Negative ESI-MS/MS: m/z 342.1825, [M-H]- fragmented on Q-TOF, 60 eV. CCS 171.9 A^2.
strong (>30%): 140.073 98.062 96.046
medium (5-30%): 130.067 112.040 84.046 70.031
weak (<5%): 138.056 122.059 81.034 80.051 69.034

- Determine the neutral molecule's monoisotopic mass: 343.1896
- Product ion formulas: 140.073 C7H10NO2-; 130.067 C9H8N-; 112.040 C5H6NO2-; 98.062 C5H8NO-; 96.046 C5H6NO-; 84.046 C4H6NO-; 80.051 C5H6N-; 70.031 C3H4NO-
- Identify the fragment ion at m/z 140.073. C7H10NO2-
- Proposed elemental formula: C19H25N3O3
- Functional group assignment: amide; alcohol; benzene ring; indole; piperidine
- SMILES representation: Cc1cccc2c(CCC(=O)N3CCCC(O)(CC(N)=O)C3)c[nH]c12
